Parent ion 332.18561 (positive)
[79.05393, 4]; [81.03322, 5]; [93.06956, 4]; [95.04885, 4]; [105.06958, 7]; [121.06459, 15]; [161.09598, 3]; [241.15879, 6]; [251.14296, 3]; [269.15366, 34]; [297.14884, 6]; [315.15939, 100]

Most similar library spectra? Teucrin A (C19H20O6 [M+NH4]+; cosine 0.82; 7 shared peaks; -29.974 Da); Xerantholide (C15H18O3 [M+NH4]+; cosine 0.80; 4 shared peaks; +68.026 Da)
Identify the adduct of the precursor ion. [M+NH4]+
Formula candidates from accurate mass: C19H22O4 (-0.1 ppm), C11H26N2O6S (+2.0 ppm), C13H28Cl2N2O2 (-3.2 ppm), C16H23FO5 (-3.7 ppm); 19 CHNOPSFCl formulas within 5 ppm
Formula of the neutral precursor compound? C19H22O4
Instrument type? Orbitrap ID-X
CE: stepped or merged NCE 15/20/60
